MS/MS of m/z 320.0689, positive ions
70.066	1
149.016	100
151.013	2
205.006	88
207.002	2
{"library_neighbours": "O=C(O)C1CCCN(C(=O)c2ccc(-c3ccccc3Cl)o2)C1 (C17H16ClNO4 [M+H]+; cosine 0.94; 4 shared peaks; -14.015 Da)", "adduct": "[M+H]+", "formula": "C16H14ClNO4", "fragments": "205.006 C11H6ClO2+; 149.016 C9H6Cl+", "smiles": "O=C(O)C1CCCN1C(=O)c1ccc(-c2ccccc2Cl)o1", "instrument": "Bruker timsTOF Pro 2", "collision_energy": "40 eV", "ccs": "242.8"}
